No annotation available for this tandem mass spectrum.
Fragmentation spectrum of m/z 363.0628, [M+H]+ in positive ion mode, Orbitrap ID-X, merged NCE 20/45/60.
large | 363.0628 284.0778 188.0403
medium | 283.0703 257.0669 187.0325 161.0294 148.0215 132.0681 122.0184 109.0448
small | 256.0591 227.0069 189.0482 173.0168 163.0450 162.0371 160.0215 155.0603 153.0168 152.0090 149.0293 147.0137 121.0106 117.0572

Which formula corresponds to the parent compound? C17H15FN2O2S2. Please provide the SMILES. CS(=O)(=O)Nc1ccc(-c2csc(Cc3ccc(F)cc3)n2)cc1.
